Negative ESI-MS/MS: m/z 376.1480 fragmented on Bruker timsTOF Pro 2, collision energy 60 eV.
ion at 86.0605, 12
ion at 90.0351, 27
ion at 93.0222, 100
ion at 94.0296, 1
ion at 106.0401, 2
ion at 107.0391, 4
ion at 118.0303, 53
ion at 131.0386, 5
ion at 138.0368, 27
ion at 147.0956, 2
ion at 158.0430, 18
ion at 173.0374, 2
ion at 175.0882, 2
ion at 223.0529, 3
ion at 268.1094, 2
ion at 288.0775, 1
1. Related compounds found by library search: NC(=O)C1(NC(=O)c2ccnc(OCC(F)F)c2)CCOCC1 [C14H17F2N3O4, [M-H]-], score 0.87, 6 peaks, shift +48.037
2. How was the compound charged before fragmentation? [M-H]-
3. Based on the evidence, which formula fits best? C19H21F2N3O3
4. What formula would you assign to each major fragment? 158.0430 C7H6F2NO-; 118.0303 C7H4NO-; 93.0222 C5H3NO-; 90.0351 C6H4N-; 86.0605 C4H8NO-
5. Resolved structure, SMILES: CCN(Cc1ccccc1NC(=O)c1ccnc(OCC(F)F)c1)C(C)=O
